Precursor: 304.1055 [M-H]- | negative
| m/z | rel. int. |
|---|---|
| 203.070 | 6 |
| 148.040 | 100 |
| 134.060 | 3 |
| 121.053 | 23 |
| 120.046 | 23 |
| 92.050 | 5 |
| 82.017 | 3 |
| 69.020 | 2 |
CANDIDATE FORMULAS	C13H15N5O4 (+1.2 ppm), C11H23ClF2NO2P (+1.6 ppm), C10H22ClF2N3OS (-4.1 ppm); 36 CHNOPSFCl formulas within 10 ppm
FORMULA	C13H15N5O4
PRECURSOR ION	C13H14N5O4-
FRAGMENTS	148.040 C8H6NO2-; 120.046 C7H6NO-; 92.050 C6H6N-
RDBE	9
SMILES	COC(=O)COc1ccc(NC(=O)Cn2cnnn2)c(C)c1
INSTRUMENT	Bruker timsTOF Pro 2
COLLISION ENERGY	40 eV
CCS	176.2
